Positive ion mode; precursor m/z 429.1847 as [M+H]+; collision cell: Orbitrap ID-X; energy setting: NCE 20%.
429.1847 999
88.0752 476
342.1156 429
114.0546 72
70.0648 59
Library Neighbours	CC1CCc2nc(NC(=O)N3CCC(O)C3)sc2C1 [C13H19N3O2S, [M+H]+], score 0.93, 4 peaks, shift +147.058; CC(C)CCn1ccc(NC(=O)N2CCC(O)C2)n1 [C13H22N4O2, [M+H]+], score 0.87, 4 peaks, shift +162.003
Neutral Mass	428.1772
Formula	C21H22F2N6O2
Fragments	342.1156 C17H14F2N5O+, 114.0546 C5H8NO2+, 88.0752 C4H10NO+, 70.0648 C4H8N+
Smiles	n1cc(NC(=O)N2CCC(O)C2)c2nc(N3CCCC3c3cc(F)ccc3F)ccn12
Name	Larotrectinib
